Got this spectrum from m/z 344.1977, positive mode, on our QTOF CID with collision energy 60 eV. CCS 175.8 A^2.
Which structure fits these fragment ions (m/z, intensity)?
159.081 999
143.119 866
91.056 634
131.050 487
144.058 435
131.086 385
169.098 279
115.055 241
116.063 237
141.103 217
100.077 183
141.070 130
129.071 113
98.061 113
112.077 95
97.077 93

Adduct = [M+H]+
Formula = C19H25N3O3
Smiles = Cc1c(C(C)NC(=O)N2CCN3CCOCC3C2)oc2ccccc12
